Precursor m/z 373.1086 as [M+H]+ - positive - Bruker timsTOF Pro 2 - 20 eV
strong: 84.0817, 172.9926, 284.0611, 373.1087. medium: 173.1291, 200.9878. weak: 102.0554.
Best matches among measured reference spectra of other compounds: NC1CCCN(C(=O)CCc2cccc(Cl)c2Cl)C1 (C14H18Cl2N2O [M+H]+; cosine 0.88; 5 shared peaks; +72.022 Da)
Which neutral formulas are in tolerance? C21H21FOS2 (-1.2 ppm), C17H22Cl2N2O3 (+1.5 ppm), C9H19F3N2O10 (+5.8 ppm), C21H22ClO2P (-8.8 ppm); 139 CHNOPSFCl formulas within 10 ppm
Which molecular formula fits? C17H22Cl2N2O3
State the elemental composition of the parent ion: C17H23Cl2N2O3+
Are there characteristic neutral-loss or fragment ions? 84.0817 = tetrahydropyridinium (piperidine type)
Output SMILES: CC(C(=O)N1CCC(N(C)CC(=O)O)CC1)c1c(Cl)cccc1Cl
